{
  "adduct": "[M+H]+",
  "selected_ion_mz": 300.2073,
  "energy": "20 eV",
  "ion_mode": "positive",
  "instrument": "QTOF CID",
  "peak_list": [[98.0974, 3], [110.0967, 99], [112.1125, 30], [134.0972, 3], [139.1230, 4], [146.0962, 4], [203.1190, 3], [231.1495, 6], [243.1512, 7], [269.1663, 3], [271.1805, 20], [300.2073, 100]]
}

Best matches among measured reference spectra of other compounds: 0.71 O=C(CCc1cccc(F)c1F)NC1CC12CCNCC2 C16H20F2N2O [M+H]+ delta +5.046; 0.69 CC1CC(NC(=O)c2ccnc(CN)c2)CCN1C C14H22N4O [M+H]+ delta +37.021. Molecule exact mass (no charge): 299.1998. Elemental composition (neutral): C18H25N3O. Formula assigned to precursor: C18H26N3O+. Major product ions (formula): 271.1805 C17H23N2O+, 112.1125 C7H14N+, 110.0967 C7H12N+. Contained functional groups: amide; secondary amine; benzene ring; pyrrolidine. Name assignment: 1-(2-methyl-2,3-dihydro-1H-indol-1-yl)-2-{[1-(pyrrolidin-3-yl)cyclopropyl]amino}ethan-1-one. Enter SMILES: CC1Cc2ccccc2N1C(=O)CNC1(C2CCNC2)CC1.
